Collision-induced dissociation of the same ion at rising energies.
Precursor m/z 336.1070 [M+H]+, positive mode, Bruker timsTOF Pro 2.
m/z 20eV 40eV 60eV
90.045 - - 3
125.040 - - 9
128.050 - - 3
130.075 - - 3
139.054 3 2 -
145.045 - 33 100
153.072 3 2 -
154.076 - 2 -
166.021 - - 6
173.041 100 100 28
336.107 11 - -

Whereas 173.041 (C11H6FO+) is the most intense fragment under gentle conditions, 145.045 (C10H6F+) prevails under harsh ones.
Q: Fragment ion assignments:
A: 173.041 C11H6FO+, 145.045 C10H6F+
Q: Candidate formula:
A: C17H18FNO3S
Q: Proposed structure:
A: CS(=O)(=O)C1CCCN(C(=O)c2ccc(F)c3ccccc23)C1
